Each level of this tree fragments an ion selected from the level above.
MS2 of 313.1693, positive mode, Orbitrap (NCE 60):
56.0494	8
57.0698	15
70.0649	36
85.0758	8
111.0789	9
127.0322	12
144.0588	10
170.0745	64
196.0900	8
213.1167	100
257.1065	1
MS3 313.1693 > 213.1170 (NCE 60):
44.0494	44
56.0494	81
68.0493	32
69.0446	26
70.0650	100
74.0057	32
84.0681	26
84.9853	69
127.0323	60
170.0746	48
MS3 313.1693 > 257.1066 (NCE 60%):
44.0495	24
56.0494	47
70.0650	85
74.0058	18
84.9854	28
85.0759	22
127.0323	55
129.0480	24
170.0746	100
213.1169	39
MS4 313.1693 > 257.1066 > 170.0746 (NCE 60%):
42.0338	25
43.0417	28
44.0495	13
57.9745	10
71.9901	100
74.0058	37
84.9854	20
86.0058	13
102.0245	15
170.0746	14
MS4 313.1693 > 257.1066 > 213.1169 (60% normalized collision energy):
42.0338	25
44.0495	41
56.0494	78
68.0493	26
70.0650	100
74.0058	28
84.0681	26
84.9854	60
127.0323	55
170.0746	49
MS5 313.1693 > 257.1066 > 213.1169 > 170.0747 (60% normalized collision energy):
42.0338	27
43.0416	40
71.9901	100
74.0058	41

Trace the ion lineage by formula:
C14H25N4O2S+ -(C5H8O2)-> C9H17N4S+
C14H25N4O2S+ -(C4H8)-> C10H17N4O2S+ -(C3H5NO2)-> C7H12N3S+
C14H25N4O2S+ -(C4H8)-> C10H17N4O2S+ -(CO2)-> C9H17N4S+ -(C2H5N)-> C7H12N3S+
Q: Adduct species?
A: [M+H]+
Q: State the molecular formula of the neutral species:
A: C14H24N4O2S
Q: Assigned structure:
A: CC(C)c1nnc(N2CCN(C(=O)OC(C)(C)C)CC2)s1
Q: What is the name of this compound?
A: tert-butyl 4-[5-(propan-2-yl)-1,3,4-thiadiazol-2-yl]piperazine-1-carboxylate
